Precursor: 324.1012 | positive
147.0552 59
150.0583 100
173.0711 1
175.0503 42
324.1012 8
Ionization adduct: [M+H]+. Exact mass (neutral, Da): 323.0940. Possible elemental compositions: C14H17N3O4S (-0.2 ppm), C11H21ClF3NO2S (+1.7 ppm), C22H13NO2 (-2.2 ppm), C13H15FN5O2P (-2.5 ppm), C7H14F5N7S (-3.8 ppm); 32 CHNOPSFCl formulas within 5 ppm. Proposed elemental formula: C14H17N3O4S. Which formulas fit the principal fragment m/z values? 175.0503 C9H7N2O2+; 150.0583 C5H12NO2S+; 147.0552 C8H7N2O+. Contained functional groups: amide, sulfone, benzene ring, pyrrolidine, imidazole. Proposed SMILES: CS(=O)(=O)C1CCN(C(=O)Cn2c(=O)[nH]c3ccccc32)C1. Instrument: Orbitrap ID-X. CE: NCE 20%.
